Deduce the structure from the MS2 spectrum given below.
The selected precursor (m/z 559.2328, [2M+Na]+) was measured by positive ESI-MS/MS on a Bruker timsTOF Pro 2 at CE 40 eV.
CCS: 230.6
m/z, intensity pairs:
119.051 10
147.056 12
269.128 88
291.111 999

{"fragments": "291.111 C16H16N2NaO2+", "formula": "C16H16N2O2", "groups": "nitrile; benzene ring; pyridine", "smiles": "CCc1cccc(OCCn2cccc(C#N)c2=O)c1", "name": "1-[2-(3-ethylphenoxy)ethyl]-2-oxo-1,2-dihydropyridine-3-carbonitrile"}
